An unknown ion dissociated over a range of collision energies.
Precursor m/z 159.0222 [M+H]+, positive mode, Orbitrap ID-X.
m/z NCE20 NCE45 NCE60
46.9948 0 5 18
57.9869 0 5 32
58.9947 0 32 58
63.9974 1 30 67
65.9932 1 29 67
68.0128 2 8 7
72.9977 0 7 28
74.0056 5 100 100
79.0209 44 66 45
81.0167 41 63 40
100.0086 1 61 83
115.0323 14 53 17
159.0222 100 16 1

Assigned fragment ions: 115.0323 C4H7N2S+; 100.0086 C3H4N2S+
Molecular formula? C5H6N2O2S
Structural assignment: CNc1ncc(C(=O)O)s1
Record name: 2-(methylamino)-1,3-thiazole-5-carboxylic acid
